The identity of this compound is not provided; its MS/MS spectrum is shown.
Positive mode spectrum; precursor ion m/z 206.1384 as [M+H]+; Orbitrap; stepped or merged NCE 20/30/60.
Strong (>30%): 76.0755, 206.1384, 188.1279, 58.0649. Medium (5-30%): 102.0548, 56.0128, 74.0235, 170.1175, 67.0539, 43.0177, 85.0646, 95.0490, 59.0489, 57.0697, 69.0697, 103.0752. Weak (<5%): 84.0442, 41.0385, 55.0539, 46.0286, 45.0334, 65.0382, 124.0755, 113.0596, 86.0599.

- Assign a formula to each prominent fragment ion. 188.1279 C9H18NO3+, 102.0548 C4H8NO2+, 76.0755 C3H10NO+, 58.0649 C3H8N+, 56.0128 C2H2NO+
- Assignment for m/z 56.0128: C2H2NO+
- Detected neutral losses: H2O (water) to 188.1279
- Which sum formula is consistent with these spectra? C9H19NO4
- So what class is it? Fatty Acyls / Fatty amides
- Does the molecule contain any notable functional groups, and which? amide; alcohol
- In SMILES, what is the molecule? CC(C)(CO)C(O)C(=O)NCCCO
